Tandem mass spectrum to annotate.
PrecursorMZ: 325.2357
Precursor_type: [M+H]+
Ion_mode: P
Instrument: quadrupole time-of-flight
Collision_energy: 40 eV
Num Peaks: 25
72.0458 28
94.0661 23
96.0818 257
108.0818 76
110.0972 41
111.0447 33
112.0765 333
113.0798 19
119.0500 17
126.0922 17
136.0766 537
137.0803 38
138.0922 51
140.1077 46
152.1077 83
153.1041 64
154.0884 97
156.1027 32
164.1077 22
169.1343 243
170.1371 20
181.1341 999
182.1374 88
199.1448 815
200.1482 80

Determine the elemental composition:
C15H28N6O2
Can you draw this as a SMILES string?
C1(O)(CC(=O)N(C)C)CCCN(Cc2nnnn2C(C)(C)C)C1
